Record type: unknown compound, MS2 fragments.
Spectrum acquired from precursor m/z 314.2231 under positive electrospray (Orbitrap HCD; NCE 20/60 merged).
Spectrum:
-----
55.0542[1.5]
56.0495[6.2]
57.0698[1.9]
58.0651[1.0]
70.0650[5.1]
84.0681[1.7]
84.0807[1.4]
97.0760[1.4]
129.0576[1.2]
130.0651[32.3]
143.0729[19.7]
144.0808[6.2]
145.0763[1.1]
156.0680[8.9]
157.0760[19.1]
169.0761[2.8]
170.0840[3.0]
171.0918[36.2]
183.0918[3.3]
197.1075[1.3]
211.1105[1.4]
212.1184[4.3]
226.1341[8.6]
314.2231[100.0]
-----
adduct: [M+H]+
formula: C19H27N3O
smiles: CC(C)(C)C(O)CN1CCN(c2ccnc3ccccc23)CC1
